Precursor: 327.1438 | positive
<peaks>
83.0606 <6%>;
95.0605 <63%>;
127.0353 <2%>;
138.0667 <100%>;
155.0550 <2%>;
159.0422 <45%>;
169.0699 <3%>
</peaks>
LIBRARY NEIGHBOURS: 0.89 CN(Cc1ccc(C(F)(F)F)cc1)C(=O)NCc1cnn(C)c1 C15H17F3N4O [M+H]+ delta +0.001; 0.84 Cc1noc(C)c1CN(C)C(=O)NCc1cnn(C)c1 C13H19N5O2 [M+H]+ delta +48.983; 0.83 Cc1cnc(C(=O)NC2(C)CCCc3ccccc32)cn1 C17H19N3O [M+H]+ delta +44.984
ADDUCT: [M+H]+
NEUTRAL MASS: 326.1354
CANDIDATE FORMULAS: C14H22ClF3N2O (-2.3 ppm), C15H17F3N4O (+3.3 ppm), C10H20F2N6O2S (+8.8 ppm); 47 CHNOPSFCl formulas within 10 ppm
FORMULA: C15H17F3N4O
FRAGMENTS: 159.0422 C8H6F3+, 138.0667 C6H8N3O+, 95.0605 C5H7N2+, 83.0606 C4H7N2+
SMILES: CN(Cc1ccc(C(F)(F)F)cc1)C(=O)NCc1ccnn1C
INSTRUMENT: Bruker timsTOF Pro 2
COLLISION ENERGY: 40 eV
CCS: 172.8
